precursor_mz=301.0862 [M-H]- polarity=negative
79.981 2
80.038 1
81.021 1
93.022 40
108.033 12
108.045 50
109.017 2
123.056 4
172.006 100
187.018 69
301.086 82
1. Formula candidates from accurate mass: C12H18N2O5S (-0.6 ppm), C18H16F2S (-2.0 ppm), C11H21Cl2FN2O2 (-9.7 ppm); 56 CHNOPSFCl formulas within 10 ppm
2. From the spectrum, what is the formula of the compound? C12H18N2O5S
3. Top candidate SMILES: O=C(O)C(CC(C)C)NS(=O)(=O)c1cncc(OC)c1
4. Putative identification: (2S)-2-(5-methoxypyridine-3-sulfonamido)-4-methylpentanoic acid
5. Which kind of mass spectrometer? Bruker timsTOF Pro 2
6. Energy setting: 20/40/60 eV combined
7. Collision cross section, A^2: 163.7
